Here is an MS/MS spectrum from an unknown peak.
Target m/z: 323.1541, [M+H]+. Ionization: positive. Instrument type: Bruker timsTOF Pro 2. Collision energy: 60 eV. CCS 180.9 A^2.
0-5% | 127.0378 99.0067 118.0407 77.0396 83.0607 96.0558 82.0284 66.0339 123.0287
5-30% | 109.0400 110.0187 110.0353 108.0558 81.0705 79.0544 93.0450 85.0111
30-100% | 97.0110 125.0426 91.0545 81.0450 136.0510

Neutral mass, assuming [M+H]+: 323.1541 - 1.0073 = 322.1468 Da.
Taking C15H22N4O2S from the 39 candidates at 10 ppm (+1.5 ppm error, RDBE 7).
How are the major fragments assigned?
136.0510 C6H6N3O+, loss of C9H17NOS
125.0426 C7H9S+, loss of C8H14N4O2
110.0353 C4H4N3O+, loss of C11H19NOS
110.0187 C6H6S+, loss of C9H17N4O2
109.0400 C5H5N2O+, loss of C10H18N2OS
97.0110 C5H5S+, loss of C10H18N4O2
81.0450 C4H5N2+, loss of C11H18N2O2S
The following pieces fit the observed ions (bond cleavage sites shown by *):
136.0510 *CCn1cc(NC(*)=O)cn1
125.0426 *C(C)c1ccc(C)s1
110.0353 *C(=O)Nc1cnn(*)c1
109.0400 *OCCn1cc(*)cn1
Conclusion: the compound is O(C)CCn1cc(NC(=O)N(C)C(C)c2ccc(C)s2)cn1, formula C15H22N4O2S.
